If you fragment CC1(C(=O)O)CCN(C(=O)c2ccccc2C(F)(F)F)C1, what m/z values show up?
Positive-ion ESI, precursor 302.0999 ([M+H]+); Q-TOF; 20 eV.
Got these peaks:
    84.0812 ... 3 C5H10N+
    112.0762 ... 2 C6H10NO+
    173.0216 ... 100 C8H4F3O+
    236.0886 ... 2 C13H12F2NO+
    256.0946 ... 38 C13H13F3NO+
    282.0939 ... 71 C14H14F2NO3+
    302.1002 ... 96 C14H15F3NO3+
